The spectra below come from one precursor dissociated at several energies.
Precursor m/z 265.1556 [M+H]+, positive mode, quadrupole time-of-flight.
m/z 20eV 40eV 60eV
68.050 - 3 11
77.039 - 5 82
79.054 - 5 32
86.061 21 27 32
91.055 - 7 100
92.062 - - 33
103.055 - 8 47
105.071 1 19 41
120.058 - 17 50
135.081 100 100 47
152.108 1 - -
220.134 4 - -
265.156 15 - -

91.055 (C7H7+) becomes the base peak at high energy, while 135.081 (C9H11O+) holds that role at low energy.
Annotated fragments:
135.081 C9H11O+; 120.058 C8H8O+; 105.071 C8H9+; 103.055 C8H7+; 91.055 C7H7+; 86.061 C4H8NO+; 79.054 C6H7+; 77.039 C6H5+
Write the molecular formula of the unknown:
C14H20N2O3
Identify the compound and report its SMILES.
COc1cc(CNC(=O)C2CC(O)CN2)ccc1C
So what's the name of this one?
4-hydroxy-N-[(3-methoxy-4-methylphenyl)methyl]pyrrolidine-2-carboxamide
